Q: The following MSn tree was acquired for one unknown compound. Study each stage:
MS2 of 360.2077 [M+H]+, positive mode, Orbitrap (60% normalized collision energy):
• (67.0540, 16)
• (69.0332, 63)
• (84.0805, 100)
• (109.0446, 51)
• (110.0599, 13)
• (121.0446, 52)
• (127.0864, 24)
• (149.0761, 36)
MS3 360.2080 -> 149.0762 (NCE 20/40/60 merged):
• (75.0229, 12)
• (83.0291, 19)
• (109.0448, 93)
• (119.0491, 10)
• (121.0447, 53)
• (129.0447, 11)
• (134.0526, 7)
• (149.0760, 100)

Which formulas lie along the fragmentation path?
C20H27FN3O2+ -(C10H17N3O2)-> C10H10F+
Q: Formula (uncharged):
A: C20H26FN3O2
Q: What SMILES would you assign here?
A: O=C(NCC1(c2ccc(F)cc2)CC1)NC1CCN(C(=O)C2CC2)CC1
